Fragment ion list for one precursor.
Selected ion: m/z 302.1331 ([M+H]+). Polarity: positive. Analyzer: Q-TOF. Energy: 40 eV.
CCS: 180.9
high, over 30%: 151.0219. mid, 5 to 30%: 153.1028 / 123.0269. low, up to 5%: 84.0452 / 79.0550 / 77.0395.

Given [M+H]+, one obtains M = 302.1331 - 1.0073 = 301.1258 Da.
31 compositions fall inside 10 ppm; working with C16H19N3OS (+3.1 ppm; RDBE 9).
Fragment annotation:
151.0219 C8H7OS+, loss of C8H13N3
123.0269 C7H7S+, loss of C9H13N3O
79.0550 C6H7+, loss of C10H13N3OS
Assign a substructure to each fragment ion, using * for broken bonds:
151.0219 *C(=O)c1ccc(SC)cc1
123.0269 *c1ccc(SC)cc1
79.0550 *c1ccc(*)cc1
Everything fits Cc1cc(NC(=O)c2ccc(SC)cc2)nc(C(C)C)n1, a C16H19N3OS molecule.
